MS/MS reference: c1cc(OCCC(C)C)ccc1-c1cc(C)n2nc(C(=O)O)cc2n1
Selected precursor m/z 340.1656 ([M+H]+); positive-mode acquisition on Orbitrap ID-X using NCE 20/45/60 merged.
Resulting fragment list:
(81.045, 0.07), (119.049, 0.04), (145.065, 0.02), (156.044, 0.02), (158.060, 0.04), (197.071, 0.05), (198.102, 0.03), (199.086, 0.03), (224.082, 0.06), (226.097, 0.35), (266.092, 0.03), (270.087, 0.28), (340.165, 1.00)
